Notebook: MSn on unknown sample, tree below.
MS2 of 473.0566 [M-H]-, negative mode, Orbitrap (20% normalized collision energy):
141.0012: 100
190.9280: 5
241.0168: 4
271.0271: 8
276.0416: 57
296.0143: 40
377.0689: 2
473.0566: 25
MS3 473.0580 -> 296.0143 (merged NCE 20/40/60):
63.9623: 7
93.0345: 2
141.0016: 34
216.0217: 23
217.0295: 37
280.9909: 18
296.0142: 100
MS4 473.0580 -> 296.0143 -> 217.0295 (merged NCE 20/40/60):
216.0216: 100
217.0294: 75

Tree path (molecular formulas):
C22H18ClN2O6S- -(C9H7NO3)-> C13H11ClNO3S-
{"formula": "C22H19ClN2O6S", "smiles": "COc1ccc(Cl)cc1N(CC(=O)Nc1ccc2c(c1)OCO2)S(=O)(=O)c1ccccc1"}
